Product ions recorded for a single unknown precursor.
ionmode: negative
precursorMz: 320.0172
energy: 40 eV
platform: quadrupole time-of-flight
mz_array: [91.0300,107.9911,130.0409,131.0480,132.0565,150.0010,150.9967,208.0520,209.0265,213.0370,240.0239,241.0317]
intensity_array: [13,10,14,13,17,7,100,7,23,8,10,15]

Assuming [M-H]-, what neutral mass results? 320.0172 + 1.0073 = 321.0245 Da.
Against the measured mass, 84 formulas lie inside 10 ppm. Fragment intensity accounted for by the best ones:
C11H11ClF2N3O2P -0.2 ppm, 100%
C13H11N3O3S2 +0.9 ppm, 100%
C10H12FN3O4S2 -2.6 ppm, 100%
C8H6F3N7O2S -3.4 ppm, 100%
C10H9F2N3O5S +4.3 ppm, 100%
Coverage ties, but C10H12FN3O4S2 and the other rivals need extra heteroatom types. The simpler C13H11N3O3S2 is right (+0.9 ppm; RDBE 10).
Fragment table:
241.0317 C12H7N3OS-, loss of CH3O2S
240.0239 C12H6N3OS-, loss of CH4O2S
150.9967 C6H3N2OS-, loss of C7H7NO2S
150.0010 C7H4NOS-, loss of C6H6N2O2S
132.0565 C7H6N3-, loss of C6H4O3S2
130.0409 C7H4N3-, loss of C6H6O3S2
107.9911 C5H2NS-, loss of C8H8N2O3S
Substructures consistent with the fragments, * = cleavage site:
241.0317 *Nc1cccc(-c2noc(-c3ccsc3)n2)c1
240.0239 *Nc1cccc(-c2noc(-c3ccsc3)n2)c1
150.9967 *c1noc(-c2ccsc2)n1
So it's c1cscc1-c1nc(-c2cccc(NS(C)(=O)=O)c2)no1, which fits C13H11N3O3S2.
